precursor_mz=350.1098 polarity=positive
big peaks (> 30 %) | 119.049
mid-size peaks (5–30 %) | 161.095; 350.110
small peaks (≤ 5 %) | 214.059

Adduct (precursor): [M+H]+. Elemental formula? C17H14F3N3O2. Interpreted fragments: 214.059 C9H7F3N3+; 119.049 C8H7O+. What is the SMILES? FC(F)(F)C1(O)CC(c2ccncc2)=NN1C(=O)c1cccc(C)c1. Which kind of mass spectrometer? Orbitrap ID-X. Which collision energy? NCE 30.
